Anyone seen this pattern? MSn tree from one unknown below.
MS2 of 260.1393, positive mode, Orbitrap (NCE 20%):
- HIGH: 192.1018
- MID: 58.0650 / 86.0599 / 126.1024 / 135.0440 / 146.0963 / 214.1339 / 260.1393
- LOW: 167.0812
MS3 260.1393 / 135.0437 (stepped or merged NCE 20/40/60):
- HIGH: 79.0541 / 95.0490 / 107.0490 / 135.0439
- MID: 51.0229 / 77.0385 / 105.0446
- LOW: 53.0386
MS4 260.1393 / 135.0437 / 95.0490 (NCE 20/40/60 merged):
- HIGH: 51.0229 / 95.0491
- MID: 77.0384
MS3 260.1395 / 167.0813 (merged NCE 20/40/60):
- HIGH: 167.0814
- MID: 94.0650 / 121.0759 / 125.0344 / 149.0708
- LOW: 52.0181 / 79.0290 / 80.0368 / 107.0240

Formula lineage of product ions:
C14H18N3O2+, minus C6H11N3 gives C8H7O2+, minus C2O gives C6H7O+
C14H18N3O2+, minus C6H7N gives C8H11N2O2+
Q: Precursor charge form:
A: [M+H]+
Q: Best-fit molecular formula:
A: C14H17N3O2
Q: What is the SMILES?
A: CN(CCn1cccn1)C(C(=O)O)c1ccccc1
